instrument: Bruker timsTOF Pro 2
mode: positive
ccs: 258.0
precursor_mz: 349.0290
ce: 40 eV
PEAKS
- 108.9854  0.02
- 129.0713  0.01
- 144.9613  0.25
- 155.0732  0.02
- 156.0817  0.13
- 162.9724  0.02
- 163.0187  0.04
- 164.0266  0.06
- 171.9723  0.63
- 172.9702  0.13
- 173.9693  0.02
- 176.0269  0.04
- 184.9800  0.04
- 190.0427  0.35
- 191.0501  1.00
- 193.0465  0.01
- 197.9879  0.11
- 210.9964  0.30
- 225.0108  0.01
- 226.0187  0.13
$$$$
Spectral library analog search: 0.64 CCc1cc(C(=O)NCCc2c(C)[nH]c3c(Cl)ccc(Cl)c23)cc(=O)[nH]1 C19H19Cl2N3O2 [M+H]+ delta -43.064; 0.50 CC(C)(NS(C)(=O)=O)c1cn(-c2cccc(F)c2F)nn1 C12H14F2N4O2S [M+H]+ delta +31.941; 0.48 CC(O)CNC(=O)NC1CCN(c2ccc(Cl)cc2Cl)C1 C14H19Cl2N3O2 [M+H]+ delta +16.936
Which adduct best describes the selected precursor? [M+H]+
Formula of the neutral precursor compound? C12H14Cl2N4O2S
Please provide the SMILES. CC(C)(NS(C)(=O)=O)c1cn(-c2cc(Cl)cc(Cl)c2)nn1
